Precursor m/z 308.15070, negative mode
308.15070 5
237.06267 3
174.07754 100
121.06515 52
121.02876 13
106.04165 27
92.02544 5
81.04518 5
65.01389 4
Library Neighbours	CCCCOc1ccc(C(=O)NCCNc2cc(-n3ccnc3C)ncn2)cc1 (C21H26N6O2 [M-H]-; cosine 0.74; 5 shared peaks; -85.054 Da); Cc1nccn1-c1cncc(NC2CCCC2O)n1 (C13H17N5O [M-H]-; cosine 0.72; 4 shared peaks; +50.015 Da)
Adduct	[M-H]-
Candidate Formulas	C13H24FNO6 (-2.6 ppm), C17H19N5O (-3.2 ppm), C9H21ClFN9 (-4.1 ppm); 11 CHNOPSFCl formulas within 5 ppm
Formula	C17H19N5O
Fragments	174.07754 C8H8N5-, 121.06515 C8H9O-, 92.02544 C4H2N3-, 81.04518 C4H5N2-, 65.01389 C3HN2-
Groups	methoxy; benzene ring; imidazole; pyrimidine
Smiles	c1(C)nccn1-c1cc(NCCc2cccc(OC)c2)ncn1
Instrument	Orbitrap ID-X
Collision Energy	NCE 45
